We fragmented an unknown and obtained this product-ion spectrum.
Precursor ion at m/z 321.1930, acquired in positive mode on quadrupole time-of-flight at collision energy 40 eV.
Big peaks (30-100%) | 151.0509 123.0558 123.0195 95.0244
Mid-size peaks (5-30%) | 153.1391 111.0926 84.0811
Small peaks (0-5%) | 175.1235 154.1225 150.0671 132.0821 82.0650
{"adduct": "[M+H]+", "formula": "C16H24N4O3", "smiles": "CCCNC(=O)C1CCCN(C(=O)c2cnc(OCC)cn2)C1"}
